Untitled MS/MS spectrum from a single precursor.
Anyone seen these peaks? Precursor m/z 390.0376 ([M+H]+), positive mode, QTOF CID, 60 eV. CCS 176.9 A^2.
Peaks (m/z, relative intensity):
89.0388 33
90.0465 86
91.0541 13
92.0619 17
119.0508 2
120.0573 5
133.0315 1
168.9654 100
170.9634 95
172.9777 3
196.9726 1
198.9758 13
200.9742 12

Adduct [M+H]+ -> M = 390.0376 - 1.0073 = 389.0303 Da
Allowing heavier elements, C15H20BrNO4S fits at +1.8 ppm (RDBE 6).
Interpretation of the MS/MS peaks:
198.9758 C8H8BrO+, loss of C7H13NO3S
168.9654 C7H6Br+, loss of C8H15NO4S
120.0573 C8H8O+, loss of C7H13BrNO3S
92.0619 C7H8+, loss of C8H13BrNO4S
91.0541 C7H7+, loss of C8H14BrNO4S; benzyl/tropylium
90.0465 C7H6+, loss of C8H15BrNO4S
89.0388 C7H5+, loss of C8H16BrNO4S
Here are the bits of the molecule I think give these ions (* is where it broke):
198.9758 *Cc1cc(Br)ccc1OC
168.9654 *Cc1cc(Br)ccc1*
120.0573 *Cc1cc(*)ccc1OC
Structure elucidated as S1(=O)(=O)CCC(CC(=O)N(C)Cc2cc(Br)ccc2OC)C1; its formula is C15H20BrNO4S.
